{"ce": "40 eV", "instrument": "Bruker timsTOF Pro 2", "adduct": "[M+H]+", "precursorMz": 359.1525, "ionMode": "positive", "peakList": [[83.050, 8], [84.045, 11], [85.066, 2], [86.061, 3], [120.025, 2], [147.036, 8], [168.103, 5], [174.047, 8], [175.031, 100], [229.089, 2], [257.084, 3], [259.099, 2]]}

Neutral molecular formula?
C18H19FN4O3
Which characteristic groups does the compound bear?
amide; lactam; benzene ring; aryl fluoride
Output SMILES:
O=C(NC1CCN(C2CCOCC2)C1=O)c1cc2nccnc2cc1F
